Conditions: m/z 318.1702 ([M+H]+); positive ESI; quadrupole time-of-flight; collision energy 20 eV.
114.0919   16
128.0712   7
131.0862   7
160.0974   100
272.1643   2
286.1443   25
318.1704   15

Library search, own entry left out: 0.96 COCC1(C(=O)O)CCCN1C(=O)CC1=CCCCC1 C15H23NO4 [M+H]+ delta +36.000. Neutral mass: 317.1627. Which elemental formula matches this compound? C18H23NO4. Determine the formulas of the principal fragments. 286.1443 C17H20NO3+; 160.0974 C7H14NO3+; 131.0862 C10H11+; 128.0712 C6H10NO2+; 114.0919 C6H12NO+. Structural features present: carboxylic acid, amide, methoxy, benzene ring, pyrrolidine. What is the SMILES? COCC1(C(=O)O)CCCN1C(=O)Cc1ccc2c(c1)CCC2.
